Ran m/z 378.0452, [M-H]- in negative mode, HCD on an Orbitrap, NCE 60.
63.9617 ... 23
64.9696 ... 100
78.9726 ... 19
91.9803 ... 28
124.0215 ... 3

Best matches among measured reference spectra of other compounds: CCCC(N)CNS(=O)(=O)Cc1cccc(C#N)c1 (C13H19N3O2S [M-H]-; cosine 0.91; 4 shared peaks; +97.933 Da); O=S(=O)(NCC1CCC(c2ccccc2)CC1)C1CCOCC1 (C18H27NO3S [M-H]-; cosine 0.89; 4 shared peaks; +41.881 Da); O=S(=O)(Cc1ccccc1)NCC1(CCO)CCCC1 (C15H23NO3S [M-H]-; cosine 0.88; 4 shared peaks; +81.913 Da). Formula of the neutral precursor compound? C15H16F3NO3S2. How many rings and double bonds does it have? 7. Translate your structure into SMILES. COC(CNS(=O)(=O)Cc1ccc(C(F)(F)F)cc1)c1ccsc1.
